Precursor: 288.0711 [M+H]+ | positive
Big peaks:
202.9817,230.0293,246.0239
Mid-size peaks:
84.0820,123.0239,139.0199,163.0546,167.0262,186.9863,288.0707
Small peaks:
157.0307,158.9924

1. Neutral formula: C12H14FNO4S
2. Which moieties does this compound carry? carboxylic acid, sulfonamide, benzene ring, aryl fluoride
3. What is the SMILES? C=CCN(CC)S(=O)(=O)c1cc(F)cc(C(=O)O)c1
4. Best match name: 3-[ethyl(prop-2-en-1-yl)sulfamoyl]-5-fluorobenzoic acid
5. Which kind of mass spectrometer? Bruker timsTOF Pro 2
6. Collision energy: 20 eV
7. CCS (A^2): 159.1
